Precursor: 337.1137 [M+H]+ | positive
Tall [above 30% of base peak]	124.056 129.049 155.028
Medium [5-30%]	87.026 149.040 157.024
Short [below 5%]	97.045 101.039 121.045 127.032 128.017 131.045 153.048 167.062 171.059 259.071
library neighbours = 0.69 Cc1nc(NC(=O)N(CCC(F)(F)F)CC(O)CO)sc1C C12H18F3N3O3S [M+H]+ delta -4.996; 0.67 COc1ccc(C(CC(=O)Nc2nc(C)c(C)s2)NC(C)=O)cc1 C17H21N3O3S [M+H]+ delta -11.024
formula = C15H17FN4O2S
smiles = Cc1nc(NC(=O)CC(NC(N)=O)c2ccccc2F)sc1C
name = 3-(carbamoylamino)-N-(4,5-dimethyl-1,3-thiazol-2-yl)-3-(2-fluorophenyl)propanamide
instrument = Bruker timsTOF Pro 2
collision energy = 40 eV
ccs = 178.4
